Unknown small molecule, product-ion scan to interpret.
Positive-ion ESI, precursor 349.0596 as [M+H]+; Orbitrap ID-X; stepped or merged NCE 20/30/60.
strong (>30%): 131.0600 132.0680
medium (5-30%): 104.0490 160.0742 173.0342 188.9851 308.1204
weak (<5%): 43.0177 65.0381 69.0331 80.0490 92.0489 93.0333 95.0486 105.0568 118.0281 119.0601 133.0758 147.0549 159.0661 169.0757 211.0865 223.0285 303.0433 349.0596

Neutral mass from [M+H]+: 349.0596 - 1.0073 = 348.0523 Da.
63 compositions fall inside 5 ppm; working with C14H12N4O5S (-1.5 ppm; RDBE 11).
Explaining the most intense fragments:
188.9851 C6H5O5S+, loss of C8H8N4
160.0742 C8H8N4+, loss of C6H5O5S
Which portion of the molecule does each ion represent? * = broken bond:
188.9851 *S(=O)(=O)c1cc(C(=O)O)oc1C
160.0742 *Nc1ccccc1-n1ccnn1
Final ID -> Cc1oc(C(=O)O)cc1S(=O)(=O)Nc1ccccc1-n1ccnn1 | C14H12N4O5S
